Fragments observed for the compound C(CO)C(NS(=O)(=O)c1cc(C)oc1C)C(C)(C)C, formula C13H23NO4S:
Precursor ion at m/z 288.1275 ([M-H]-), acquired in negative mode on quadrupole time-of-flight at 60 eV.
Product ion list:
>30%:
79.9805 95.0500
5-30%:
64.9715 77.0383 93.0398 128.1079 136.0072
<5%:
61.9701 63.9618 77.9775 93.0360 105.9940 111.0803 122.0613 130.1218
